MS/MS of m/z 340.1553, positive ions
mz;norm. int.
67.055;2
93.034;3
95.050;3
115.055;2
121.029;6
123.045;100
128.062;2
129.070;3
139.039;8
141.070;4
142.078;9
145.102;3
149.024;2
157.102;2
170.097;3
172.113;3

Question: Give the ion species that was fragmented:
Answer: [M+H]+
Question: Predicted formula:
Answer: C20H21NO4
Question: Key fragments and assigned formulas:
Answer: 142.078 C11H10+; 141.070 C11H9+; 139.039 C7H7O3+; 129.070 C10H9+; 123.045 C7H7O2+; 121.029 C7H5O2+
Question: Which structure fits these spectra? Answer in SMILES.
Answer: Cc1coc(CC(=O)O)c1C(=O)N1Cc2cccc3c2C(CCC3)C1
Question: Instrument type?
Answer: Bruker timsTOF Pro 2
Question: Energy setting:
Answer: 60 eV
Question: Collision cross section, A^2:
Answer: 181.1
